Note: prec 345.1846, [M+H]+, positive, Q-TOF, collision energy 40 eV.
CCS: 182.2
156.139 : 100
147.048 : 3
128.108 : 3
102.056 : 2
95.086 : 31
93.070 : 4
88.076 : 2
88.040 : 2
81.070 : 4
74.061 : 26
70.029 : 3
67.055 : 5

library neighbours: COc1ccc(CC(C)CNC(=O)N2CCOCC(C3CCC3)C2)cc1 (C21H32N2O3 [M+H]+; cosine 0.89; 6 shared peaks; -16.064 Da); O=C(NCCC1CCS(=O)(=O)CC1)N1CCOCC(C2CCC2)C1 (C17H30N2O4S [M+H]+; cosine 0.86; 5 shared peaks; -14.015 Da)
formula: C16H28N2O4S
precursor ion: C16H29N2O4S+
fragments: 156.139 C9H18NO+; 95.086 C7H11+; 93.070 C7H9+; 81.070 C6H9+; 74.061 C3H8NO+; 70.029 C3H4NO+; 67.055 C5H7+
smiles: O=S1(=O)CCC(CNC(=O)N2CCOCC(C3CCC3)C2)CC1
